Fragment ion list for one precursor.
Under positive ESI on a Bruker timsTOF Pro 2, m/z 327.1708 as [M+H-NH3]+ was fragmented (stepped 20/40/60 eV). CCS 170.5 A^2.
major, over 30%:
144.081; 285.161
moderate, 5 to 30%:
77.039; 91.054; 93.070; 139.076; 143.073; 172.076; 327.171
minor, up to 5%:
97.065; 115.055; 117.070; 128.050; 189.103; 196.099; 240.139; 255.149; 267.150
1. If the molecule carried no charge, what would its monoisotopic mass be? 343.1896
2. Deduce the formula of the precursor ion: C19H23N2O3+
3. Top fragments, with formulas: 285.161 C17H21N2O2+, 144.081 C10H10N+, 91.054 C7H7+
4. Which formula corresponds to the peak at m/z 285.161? C17H21N2O2+
5. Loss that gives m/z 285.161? C2H2O
6. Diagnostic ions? 77.039 = phenyl
7. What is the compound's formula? C19H25N3O3
8. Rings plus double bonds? 9
9. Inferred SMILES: Cc1cn(CC(=O)NC(CC(N)=O)C2CCOCC2)c2ccccc12
